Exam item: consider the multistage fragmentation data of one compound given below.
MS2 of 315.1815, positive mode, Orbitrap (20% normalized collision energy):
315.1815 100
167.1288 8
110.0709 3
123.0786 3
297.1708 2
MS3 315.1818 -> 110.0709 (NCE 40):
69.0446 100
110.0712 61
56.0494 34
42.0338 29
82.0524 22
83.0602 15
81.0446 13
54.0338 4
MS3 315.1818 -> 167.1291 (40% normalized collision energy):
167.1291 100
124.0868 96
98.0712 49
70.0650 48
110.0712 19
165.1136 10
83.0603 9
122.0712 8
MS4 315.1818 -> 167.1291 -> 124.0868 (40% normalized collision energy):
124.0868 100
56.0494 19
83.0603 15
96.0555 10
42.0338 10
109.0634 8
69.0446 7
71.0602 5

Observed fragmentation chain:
C17H23N4O2+ -(C12H15NO2)-> C5H8N3+
C17H23N4O2+ -(C9H8O2)-> C8H15N4+ -(C2H5N)-> C6H10N3+
1. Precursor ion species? [M+H]+
2. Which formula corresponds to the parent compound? C17H22N4O2
3. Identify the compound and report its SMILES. Cc1ccc(OCC(=O)N2CCN(c3nccn3C)CC2)cc1
